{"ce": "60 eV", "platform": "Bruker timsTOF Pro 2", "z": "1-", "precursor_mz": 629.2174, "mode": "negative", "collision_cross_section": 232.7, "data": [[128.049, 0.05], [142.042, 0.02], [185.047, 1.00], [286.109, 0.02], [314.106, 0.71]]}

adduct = [2M-H]-
neutral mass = 315.1120
formula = C18H13N5O
fragments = 314.106 C18H12N5O-, 185.047 C9H5N4O-, 128.049 C9H6N-
groups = amide; benzene ring; pyridine
smiles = O=C(Nc1cccc(-c2nnc[nH]2)c1)c1cccc2cccnc12
